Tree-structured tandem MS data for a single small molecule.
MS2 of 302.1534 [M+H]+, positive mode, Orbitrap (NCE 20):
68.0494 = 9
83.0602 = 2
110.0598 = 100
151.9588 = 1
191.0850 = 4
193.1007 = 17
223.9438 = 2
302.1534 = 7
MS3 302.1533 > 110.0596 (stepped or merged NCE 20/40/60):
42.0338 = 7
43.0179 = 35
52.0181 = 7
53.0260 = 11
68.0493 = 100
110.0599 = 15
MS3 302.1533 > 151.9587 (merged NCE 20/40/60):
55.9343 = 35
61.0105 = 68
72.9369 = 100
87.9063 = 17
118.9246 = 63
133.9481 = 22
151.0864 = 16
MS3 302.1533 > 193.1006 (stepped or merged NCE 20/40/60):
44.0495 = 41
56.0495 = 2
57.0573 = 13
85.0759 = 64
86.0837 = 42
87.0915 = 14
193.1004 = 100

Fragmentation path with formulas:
C13H24N3O3S+ -(C7H16N2O2S)-> C6H8NO+
C13H24N3O3S+ -(C6H7NO)-> C7H17N2O2S+
formula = C13H23N3O3S
smiles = N1(S(=O)(=O)CCC)CCN(Cc2c(C)noc2C)CC1
